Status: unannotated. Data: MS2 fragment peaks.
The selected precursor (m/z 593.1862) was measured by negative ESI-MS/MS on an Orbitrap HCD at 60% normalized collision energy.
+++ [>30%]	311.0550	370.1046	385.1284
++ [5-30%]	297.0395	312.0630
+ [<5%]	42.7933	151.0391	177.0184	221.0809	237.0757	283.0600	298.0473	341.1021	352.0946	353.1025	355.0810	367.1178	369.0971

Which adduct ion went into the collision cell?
[M+HCOO]-
What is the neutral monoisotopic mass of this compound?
548.1894
What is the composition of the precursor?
C28H33O14-
Top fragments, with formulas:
385.1284 C21H21O7-; 370.1046 C20H18O7-; 369.0971 C20H17O7-; 355.0810 C19H15O7-; 312.0630 C17H12O6-; 311.0550 C17H11O6-; 297.0395 C16H9O6-
Fragment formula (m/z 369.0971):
C20H17O7-
Neutral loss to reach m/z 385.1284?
C7H12O7
Write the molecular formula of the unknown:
C27H32O12
Equivalents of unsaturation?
12
Identify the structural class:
Phenylpropanoids and polyketides / Flavonoids
Key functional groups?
phenol, alcohol, methoxy, glycoside, benzene ring
Proposed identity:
Maohuoside A
SMILES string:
COc1ccc(-c2oc3c(CCC(C)(C)O)c(OC4OC(CO)C(O)C(O)C4O)cc(O)c3c(=O)c2O)cc1
